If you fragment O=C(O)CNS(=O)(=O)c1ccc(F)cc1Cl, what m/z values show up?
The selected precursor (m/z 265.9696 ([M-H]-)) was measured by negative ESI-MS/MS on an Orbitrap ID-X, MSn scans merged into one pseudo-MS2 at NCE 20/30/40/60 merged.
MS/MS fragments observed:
77.9654,49 108.9851,56 111.0252,100 128.9912,60 174.9871,78 192.9527,57 201.9976,75 207.9638,61
